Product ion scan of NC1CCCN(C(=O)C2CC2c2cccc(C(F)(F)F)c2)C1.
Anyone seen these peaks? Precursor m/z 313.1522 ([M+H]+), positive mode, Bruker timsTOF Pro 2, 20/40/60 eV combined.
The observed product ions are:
<peaks>
(84.0814, 0.70)
(115.0549, 0.08)
(116.0625, 0.11)
(127.0547, 0.06)
(144.0576, 0.35)
(145.0487, 0.15)
(159.0420, 0.06)
(164.0440, 0.10)
(165.0516, 0.26)
(175.0360, 0.03)
(185.0579, 0.11)
(193.0467, 0.45)
(195.0426, 0.32)
(213.0530, 0.42)
(223.0482, 0.08)
(276.1200, 0.02)
(296.1261, 1.00)
(313.1525, 0.44)
</peaks>
CCS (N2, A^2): 178.4
